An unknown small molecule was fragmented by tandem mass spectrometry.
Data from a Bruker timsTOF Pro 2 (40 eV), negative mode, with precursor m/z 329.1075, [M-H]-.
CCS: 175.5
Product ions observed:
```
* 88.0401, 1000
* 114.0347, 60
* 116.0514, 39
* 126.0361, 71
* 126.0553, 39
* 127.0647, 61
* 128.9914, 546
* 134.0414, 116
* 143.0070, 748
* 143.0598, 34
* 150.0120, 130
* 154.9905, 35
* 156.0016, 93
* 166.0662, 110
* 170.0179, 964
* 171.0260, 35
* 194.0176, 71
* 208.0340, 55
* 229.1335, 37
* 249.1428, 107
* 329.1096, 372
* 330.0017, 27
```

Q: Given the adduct [M-H]-, what is the neutral mass? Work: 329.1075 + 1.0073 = 330.1148 Da.
65 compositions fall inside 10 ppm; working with C15H20ClFN2O3 (+0.4 ppm; RDBE 6).
Peak-by-peak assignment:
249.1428 C14H18FN2O-, loss of CHClO2
170.0179 C8H6ClFN-, loss of C7H13NO3
150.0120 C8H5ClN-, loss of C7H14FNO3
143.0070 C7H5ClF-, loss of C8H14N2O3
134.0414 C8H5FN-, loss of C7H14ClNO3
128.9914 C6H3ClF-, loss of C9H16N2O3
88.0401 C3H6NO2-, loss of C12H13ClFNO
Product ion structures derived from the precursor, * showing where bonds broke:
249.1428 *CN(C)CC1CN(Cc2ccc(*)c(F)c2)CCO1
143.0070 *Cc1ccc(Cl)c(F)c1
128.9914 *c1ccc(Cl)c(F)c1
88.0401 *N(C)CC(=O)O
Output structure CN(CC(=O)O)CC1CN(Cc2ccc(Cl)c(F)c2)CCO1, formula C15H20ClFN2O3.
The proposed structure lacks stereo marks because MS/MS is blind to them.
